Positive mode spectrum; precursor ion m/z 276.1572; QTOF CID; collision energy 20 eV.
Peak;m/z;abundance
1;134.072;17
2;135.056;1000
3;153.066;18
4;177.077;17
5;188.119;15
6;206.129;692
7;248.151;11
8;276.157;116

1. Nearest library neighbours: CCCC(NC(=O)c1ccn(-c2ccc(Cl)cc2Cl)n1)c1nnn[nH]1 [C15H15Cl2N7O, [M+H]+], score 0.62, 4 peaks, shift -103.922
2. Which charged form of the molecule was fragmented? [M+H]+
3. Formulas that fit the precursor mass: C14H20F3NO (+0.8 ppm), C12H17N7O (+1.7 ppm), C17H19F2N (+5.0 ppm); 13 CHNOPSFCl formulas within 10 ppm
4. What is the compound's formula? C12H17N7O
5. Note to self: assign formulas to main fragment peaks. 206.129 C11H16N3O+, 135.056 C7H7N2O+
6. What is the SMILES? CCCC(NC(=O)c1cn2c(n1)CCC2)c1nnn[nH]1
